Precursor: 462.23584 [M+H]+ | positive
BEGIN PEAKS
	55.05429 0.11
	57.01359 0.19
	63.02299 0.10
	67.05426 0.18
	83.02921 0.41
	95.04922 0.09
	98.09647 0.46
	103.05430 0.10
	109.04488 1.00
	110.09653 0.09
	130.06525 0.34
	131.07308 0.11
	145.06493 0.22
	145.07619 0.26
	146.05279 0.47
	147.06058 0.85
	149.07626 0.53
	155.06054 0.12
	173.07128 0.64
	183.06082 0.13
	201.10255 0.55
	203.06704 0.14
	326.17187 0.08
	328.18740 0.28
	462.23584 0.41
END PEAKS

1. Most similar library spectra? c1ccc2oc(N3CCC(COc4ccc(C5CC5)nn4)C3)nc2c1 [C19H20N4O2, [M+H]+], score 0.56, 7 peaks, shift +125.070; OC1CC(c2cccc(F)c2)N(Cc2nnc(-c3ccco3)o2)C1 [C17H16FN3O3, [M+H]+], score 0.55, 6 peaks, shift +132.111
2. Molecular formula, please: C28H29F2N3O
3. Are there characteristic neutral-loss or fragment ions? 109.04488 = fluorobenzyl
4. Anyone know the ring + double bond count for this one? 15
5. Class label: Benzene and substituted derivatives / Diphenylmethanes
6. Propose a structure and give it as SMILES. c1ccc2c(c1)[nH]c(=O)n2C1CCN(CCCC(c2ccc(F)cc2)c2ccc(F)cc2)CC1
7. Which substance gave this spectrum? pimozide
8. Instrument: Orbitrap ID-X, MSn scans merged into one pseudo-MS2
9. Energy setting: NCE 20/40/45/60 merged
